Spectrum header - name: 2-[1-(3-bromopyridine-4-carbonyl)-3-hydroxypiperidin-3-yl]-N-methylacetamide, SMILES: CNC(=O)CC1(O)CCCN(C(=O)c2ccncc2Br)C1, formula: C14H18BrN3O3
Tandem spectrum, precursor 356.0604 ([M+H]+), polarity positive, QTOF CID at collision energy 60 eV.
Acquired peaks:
{96.082, 0.02} = C6H10N+
{110.097, 0.03} = C7H12N+
{128.934, 0.46}
{155.945, 1.00} = C5H3BrN+
{157.961, 0.12} = C5H5BrN+
{183.940, 0.56} = C6H3BrNO+
CCS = 168.9
